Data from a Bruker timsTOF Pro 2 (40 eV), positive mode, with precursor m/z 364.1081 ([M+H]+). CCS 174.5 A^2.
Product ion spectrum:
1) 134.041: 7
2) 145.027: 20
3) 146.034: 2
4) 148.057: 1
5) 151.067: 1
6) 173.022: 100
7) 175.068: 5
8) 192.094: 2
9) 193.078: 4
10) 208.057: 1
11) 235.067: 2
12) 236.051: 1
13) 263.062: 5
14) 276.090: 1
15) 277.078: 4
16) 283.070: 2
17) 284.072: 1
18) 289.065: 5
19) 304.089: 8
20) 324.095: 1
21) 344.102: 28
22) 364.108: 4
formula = C18H13F4N3O
groups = amide, benzene ring, pyrazole, trifluoromethyl, aryl fluoride
smiles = Cc1cc(NC(=O)c2ccccc2C(F)(F)F)n(-c2ccccc2F)n1
name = N-[1-(2-fluorophenyl)-3-methyl-1H-pyrazol-5-yl]-2-(trifluoromethyl)benzamide
